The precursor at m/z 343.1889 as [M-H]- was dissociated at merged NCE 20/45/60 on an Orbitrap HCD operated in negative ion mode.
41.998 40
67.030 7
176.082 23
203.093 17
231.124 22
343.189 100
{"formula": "C17H24N6O2", "rdbe": "9", "smiles": "CC(C)c1noc(CN2CCN(c3nc(C4CC4)cc(=O)[nH]3)CC2)n1"}
